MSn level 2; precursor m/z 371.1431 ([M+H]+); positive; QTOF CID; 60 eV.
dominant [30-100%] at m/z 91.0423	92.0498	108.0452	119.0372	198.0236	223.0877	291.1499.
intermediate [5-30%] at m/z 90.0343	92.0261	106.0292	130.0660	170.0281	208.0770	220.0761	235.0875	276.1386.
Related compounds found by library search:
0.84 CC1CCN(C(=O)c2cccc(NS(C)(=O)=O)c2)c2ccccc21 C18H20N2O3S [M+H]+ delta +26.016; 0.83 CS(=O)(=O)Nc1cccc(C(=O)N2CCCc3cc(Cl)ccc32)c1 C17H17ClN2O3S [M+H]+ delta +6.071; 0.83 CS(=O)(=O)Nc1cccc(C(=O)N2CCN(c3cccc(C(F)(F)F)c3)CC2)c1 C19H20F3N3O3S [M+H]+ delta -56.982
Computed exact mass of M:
370.1351
What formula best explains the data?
C20H22N2O3S
Annotate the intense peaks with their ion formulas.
223.0877 C14H11N2O+, 198.0236 C8H8NO3S+, 119.0372 C7H5NO+, 92.0498 C6H6N+, 91.0423 C6H5N+
Which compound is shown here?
N-[3-({1',2'-dihydrospiro[cyclopentane-1,3'-indol]-1'-yl}carbonyl)phenyl]methanesulfonamide
Structure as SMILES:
CS(=O)(=O)Nc1cccc(C(=O)N2CC3(CCCC3)c3ccccc32)c1
